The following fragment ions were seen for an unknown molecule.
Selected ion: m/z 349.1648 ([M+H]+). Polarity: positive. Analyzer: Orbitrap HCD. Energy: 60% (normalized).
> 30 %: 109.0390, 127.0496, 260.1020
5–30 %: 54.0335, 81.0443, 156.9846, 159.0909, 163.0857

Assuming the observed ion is [M+H]+, M is 349.1648 - 1.0073 = 348.1575 Da.
Entry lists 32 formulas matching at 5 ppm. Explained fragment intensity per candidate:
C12H24N6O4S -1.3 ppm, 70%
C10H18F2N10O2 -2.0 ppm, 76%
C20H20N4O2 -3.2 ppm, 76%
C11H22FN8O2P -3.5 ppm, 76%
C13H25N4O5P +3.6 ppm, 70%
Parsimony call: C20H20N4O2 (-3.2 ppm, RDBE 13) beats C10H18F2N10O2, which covers the fragments equally but needs more heteroatom kinds.
Major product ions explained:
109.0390 C5H5N2O+, loss of C15H16N2O
81.0443 C4H5N2+, loss of C16H16N2O2
Fragment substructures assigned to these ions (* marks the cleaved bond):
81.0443 *c1cc(*)n(C)n1
Our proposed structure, Cc1ccc(NC(=O)c2cc(C(=O)Nc3ccc(C)cc3)n(C)n2)cc1, matches the formula C20H20N4O2.
